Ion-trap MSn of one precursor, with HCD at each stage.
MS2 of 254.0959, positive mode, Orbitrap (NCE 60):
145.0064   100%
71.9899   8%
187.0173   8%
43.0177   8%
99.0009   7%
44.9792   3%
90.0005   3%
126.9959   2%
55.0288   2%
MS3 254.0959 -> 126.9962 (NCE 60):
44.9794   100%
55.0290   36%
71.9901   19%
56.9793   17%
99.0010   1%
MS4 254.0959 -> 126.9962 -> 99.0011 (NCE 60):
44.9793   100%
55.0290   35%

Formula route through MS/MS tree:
C11H16N3O2S+ -(C7H13NO)-> C4H3N2OS+ -(CO)-> C3H3N2S+
What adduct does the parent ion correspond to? [M+H]+
Which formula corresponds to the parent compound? C11H15N3O2S
2D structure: CC(=O)Nc1nc(C(=O)N2CCCCC2)cs1
